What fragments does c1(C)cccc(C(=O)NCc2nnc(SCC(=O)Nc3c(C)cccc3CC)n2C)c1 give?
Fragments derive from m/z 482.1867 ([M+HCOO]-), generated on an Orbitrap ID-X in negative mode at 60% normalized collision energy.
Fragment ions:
41.998 3 [CNO-], 55.030 6, 57.975 9 [CNS-], 114.013 53 [C3H4N3S-], 134.061 100 [C8H8NO-], 141.024 12 [C4H5N4S-], 260.074 2, 261.082 22 [C12H13N4OS-]
